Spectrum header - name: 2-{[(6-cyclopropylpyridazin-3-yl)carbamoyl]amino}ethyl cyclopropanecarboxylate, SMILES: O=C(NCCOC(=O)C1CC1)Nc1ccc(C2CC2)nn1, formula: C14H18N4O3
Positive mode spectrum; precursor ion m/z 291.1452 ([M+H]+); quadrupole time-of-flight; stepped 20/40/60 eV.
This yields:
-----
92.0497|69
119.0607|71
130.0868|104
136.0875|358
162.0669|1000
205.1091|107
223.1188|57
291.1458|76
-----
